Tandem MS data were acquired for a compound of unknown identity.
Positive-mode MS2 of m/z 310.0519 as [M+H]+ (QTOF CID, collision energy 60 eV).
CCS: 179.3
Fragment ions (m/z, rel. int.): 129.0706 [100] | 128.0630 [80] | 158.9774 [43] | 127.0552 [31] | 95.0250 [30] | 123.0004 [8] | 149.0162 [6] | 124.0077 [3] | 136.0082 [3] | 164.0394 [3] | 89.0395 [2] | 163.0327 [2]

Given [M+H]+, one obtains M = 310.0519 - 1.0073 = 309.0446 Da.
Candidates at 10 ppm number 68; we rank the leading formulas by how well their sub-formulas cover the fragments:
C9H10ClF2N5O3 +1.9 ppm, 100%
C8H10F2N5O4P +2.5 ppm, 100%
C14H13Cl2N3O +3.4 ppm, 100%
C13H13ClN3O2P +4.0 ppm, 100%
Candidate C14H13Cl2N3O preferred (+3.4 ppm, RDBE 9); candidates such as C9H10ClF2N5O3 achieve the same coverage only with more heteroatom kinds.
Breaking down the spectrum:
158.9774 C7H5Cl2+, loss of C7H9N3O
129.0706 C10H9+, loss of C4H5Cl2N3O
128.0630 C10H8+, loss of C4H6Cl2N3O
127.0552 C10H7+, loss of C4H7Cl2N3O
123.0004 C7H4Cl+, loss of C7H10ClN3O
Q: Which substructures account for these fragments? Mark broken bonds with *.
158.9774 *C(*)c1ccc(Cl)c(Cl)c1
The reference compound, C1(c2ccc(Cl)c(Cl)c2)CC(NC(=O)c2cc[nH]n2)C1, has the formula C14H13Cl2N3O.
